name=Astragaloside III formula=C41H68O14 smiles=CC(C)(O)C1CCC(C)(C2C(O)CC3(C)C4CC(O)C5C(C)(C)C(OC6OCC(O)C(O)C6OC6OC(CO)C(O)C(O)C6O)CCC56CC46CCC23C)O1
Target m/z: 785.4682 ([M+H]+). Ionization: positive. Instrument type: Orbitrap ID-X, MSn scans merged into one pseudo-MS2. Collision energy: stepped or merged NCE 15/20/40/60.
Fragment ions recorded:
41.0387[0.04] / 43.0179[0.63] / 55.0543[0.11]
57.0699[0.10] / 67.0542[0.05] / 71.0491[0.45]
73.0648[0.08] / 81.0697[0.04] / 83.0856[0.05]
85.0648[0.24] / 97.1012[0.11] / 107.0855[0.23]
125.0961[0.21] / 141.1276[0.06] / 143.1067[1.00]
437.3437[0.05]
